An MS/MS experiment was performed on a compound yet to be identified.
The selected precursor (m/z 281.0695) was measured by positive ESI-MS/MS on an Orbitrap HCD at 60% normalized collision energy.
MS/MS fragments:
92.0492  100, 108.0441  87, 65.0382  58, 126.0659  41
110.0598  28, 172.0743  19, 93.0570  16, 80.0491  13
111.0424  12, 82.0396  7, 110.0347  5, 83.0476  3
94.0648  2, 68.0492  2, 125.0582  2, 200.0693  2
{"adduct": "[M+H]+", "precursor_ion": "C11H13N4O3S+", "formula": "C11H12N4O3S", "groups": "methoxy, aniline nitrogen, sulfonamide, benzene ring, pyrimidine", "name": "sulfameter", "smiles": "c1cc(S(=O)(=O)Nc2ncc(OC)cn2)ccc1N"}
